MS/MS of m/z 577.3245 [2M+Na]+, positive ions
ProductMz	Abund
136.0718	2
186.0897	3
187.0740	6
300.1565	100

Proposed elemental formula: C16H23NO3. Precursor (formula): C32H46N2NaO6+. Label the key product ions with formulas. 300.1565 C16H23NNaO3+, 186.0897 C10H13NNaO+. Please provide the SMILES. CCC(C)(CC(=O)O)NC(=O)Cc1cc(C)ccc1C. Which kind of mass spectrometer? Bruker timsTOF Pro 2. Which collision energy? 40 eV. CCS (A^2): 231.0.
